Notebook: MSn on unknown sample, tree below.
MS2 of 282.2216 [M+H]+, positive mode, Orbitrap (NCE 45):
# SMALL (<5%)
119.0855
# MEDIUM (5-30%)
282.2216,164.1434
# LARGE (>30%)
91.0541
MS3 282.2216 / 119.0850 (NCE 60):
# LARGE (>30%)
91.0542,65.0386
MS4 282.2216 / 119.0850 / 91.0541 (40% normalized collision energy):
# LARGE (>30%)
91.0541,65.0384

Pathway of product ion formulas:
C20H28N+, minus C11H17N gives C9H11+, minus C2H4 gives C7H7+
- Elemental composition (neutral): C20H27N
- Which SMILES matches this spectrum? CCN(CCCc1ccccc1)CCCc1ccccc1
- Best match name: Alverine
